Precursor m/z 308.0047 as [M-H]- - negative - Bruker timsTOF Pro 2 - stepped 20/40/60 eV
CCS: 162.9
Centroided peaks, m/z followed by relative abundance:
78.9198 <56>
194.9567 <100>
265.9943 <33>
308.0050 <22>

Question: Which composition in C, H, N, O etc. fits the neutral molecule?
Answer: C12H12BrN3O2
Question: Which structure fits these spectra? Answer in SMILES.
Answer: CC(=O)NC(C)C(=O)Nc1ccc(Br)c(C#N)c1
